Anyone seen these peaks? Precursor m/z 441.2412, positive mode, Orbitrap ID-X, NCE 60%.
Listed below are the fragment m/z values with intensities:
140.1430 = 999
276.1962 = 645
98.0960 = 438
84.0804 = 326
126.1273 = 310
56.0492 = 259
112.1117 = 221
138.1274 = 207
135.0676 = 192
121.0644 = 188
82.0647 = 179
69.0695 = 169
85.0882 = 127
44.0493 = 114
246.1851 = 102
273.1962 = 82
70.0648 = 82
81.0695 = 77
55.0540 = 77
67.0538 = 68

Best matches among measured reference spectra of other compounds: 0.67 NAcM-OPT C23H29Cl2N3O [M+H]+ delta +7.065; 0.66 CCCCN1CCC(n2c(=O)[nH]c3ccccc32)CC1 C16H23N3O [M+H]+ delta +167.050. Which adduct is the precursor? [M+H]+. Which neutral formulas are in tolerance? C25H41ClS2 (+0.2 ppm), C14H32N8O8 (-0.9 ppm), C22H36N2O5S (-1.3 ppm), C20H30F2N6O3 (-1.9 ppm), C20H33ClF4N4 (+2.1 ppm); 57 CHNOPSFCl formulas within 5 ppm. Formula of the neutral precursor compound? C22H36N2O5S. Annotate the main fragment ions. 276.1962 C17H26NO2+; 140.1430 C9H18N+; 98.0960 C6H12N+. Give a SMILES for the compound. CCCCS(=O)(=O)NC(Cc1ccc(OCCCCC2CCNCC2)cc1)C(=O)O. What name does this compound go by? tirofiban.
